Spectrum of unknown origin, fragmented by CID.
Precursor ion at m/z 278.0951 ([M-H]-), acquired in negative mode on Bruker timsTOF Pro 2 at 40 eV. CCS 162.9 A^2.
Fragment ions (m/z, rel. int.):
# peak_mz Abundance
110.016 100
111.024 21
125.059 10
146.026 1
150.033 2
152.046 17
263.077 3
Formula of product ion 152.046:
C6H6N3O2-
Proposed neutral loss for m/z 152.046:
C7H7FO
Predicted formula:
C13H14FN3O3
Calc. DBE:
8
Candidate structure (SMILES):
COc1c(NC(=O)c2c(O)cccc2F)c(C)nn1C
